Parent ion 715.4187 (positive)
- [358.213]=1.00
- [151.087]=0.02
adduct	[2M+H]+
formula	C20H27N3O3
fragments	358.213 C20H28N3O3+
rdbe	9
smiles	COc1ccc(C2CCCN2C(=O)Cc2c(C)nn(C)c2C)cc1OC
instrument	Bruker timsTOF Pro 2
collision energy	40 eV
ccs	266.4
